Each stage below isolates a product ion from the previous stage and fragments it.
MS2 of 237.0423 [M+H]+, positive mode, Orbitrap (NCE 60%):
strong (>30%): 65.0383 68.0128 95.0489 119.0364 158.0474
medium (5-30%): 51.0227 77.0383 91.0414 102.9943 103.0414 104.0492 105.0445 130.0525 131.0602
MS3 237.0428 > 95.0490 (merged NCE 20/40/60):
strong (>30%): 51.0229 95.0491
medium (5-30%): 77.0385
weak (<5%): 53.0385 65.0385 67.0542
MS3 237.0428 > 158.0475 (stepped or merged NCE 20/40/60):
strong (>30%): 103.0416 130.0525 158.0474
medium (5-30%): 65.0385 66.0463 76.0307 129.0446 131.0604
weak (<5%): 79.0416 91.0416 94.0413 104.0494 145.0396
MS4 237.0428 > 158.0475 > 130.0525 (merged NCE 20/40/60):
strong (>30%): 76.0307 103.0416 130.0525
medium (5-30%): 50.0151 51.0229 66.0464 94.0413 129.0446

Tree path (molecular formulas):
C11H10ClN2O2+ -(C2H4ClO)-> C9H6N2O+ -(CO)-> C8H6N2+
Question: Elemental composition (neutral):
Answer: C11H9ClN2O2
Question: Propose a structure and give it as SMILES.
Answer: COc1cc(Cl)nn(-c2ccccc2)c1=O
